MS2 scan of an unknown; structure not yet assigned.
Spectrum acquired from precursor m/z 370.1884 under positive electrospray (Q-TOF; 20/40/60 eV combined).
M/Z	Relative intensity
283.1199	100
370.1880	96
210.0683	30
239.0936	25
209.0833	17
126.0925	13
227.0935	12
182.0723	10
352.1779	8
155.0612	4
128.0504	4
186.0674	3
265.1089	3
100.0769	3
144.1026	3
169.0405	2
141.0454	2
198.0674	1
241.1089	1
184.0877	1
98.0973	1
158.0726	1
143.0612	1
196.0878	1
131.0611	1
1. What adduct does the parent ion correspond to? [M+H]+
2. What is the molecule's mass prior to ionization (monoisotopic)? 369.1801
3. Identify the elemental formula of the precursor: C19H24N5O3+
4. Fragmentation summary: 352.1779 C19H22N5O2+; 283.1199 C15H15N4O2+; 265.1089 C15H13N4O+; 239.0936 C13H11N4O+; 227.0935 C12H11N4O+; 210.0683 C12H8N3O+; 209.0833 C12H9N4+; 126.0925 C7H12NO+
5. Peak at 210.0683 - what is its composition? C12H8N3O+
6. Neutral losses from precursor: H2O (water) to 352.1779; C4H9NO (morpholine) to 283.1199
7. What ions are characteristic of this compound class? 100.0769 = methylene-morpholinium
8. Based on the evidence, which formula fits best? C19H23N5O3
9. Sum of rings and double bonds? 11
10. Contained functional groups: alcohol; tertiary amine; benzene ring; morpholine; pyrazole; pyrimidine
11. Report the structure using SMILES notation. c1ccc(-n2ncc3c(=O)n(CC(O)CN4CCOCC4)c(C)nc32)cc1
